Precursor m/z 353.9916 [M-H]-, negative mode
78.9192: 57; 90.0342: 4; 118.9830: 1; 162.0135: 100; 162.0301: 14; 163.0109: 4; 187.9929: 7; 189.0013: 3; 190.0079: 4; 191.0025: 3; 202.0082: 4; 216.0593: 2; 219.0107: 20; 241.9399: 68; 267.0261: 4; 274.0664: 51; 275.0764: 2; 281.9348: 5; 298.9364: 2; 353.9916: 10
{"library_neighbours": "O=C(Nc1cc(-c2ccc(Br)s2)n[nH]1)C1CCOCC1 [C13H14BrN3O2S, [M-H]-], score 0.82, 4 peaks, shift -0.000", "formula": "C13H14BrN3O2S", "precursor_ion": "C13H13BrN3O2S-", "smiles": "O=C(COCC1CC1)Nc1cc(-c2ccc(Br)s2)n[nH]1", "instrument": "Bruker timsTOF Pro 2", "collision_energy": "40 eV", "ccs": "178.7"}
